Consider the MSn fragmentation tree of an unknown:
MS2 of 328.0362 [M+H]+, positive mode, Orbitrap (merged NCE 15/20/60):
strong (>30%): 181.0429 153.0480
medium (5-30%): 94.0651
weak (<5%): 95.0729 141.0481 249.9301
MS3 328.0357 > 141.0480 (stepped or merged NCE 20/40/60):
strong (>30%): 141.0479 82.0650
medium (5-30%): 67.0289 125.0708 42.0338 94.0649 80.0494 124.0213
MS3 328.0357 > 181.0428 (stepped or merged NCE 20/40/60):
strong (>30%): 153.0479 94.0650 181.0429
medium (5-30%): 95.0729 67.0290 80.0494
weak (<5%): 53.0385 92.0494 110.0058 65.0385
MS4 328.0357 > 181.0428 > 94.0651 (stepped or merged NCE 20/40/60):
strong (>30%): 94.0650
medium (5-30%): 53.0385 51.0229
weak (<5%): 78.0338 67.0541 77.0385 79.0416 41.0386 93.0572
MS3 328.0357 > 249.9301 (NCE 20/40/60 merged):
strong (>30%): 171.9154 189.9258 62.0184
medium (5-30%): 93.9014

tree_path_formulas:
C11H14N5OS3+ -(C5H5N3OS2)-> C6H9N2S+
C11H14N5OS3+ -(C3H5N3S2)-> C8H9N2OS+
{"formula": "C11H13N5OS3", "smiles": "CSc1nnc(NC(=O)CSc2nc(C)cc(C)n2)s1"}
